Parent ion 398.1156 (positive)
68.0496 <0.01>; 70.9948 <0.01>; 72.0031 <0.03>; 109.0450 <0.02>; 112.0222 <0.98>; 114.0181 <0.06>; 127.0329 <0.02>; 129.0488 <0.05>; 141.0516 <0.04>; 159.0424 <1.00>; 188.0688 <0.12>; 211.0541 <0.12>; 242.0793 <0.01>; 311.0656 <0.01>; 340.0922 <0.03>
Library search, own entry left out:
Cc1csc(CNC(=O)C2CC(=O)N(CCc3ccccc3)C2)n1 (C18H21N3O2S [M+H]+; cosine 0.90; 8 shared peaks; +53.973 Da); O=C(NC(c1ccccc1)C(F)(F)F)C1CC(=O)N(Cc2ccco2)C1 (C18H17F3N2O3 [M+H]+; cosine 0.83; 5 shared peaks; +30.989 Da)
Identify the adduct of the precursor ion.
[M+H]+
Based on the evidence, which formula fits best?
C18H18F3N3O2S
Major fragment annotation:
188.0688 C9H9F3N+; 159.0424 C8H6F3+; 141.0516 C8H7F2+
Proposed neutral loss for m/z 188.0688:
C9H10N2O2S
Assigned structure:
Cc1csc(CNC(=O)C2CC(=O)N(Cc3cccc(C(F)(F)F)c3)C2)n1
Instrument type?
Bruker timsTOF Pro 2
CE:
40 eV
Collision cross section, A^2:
180.6
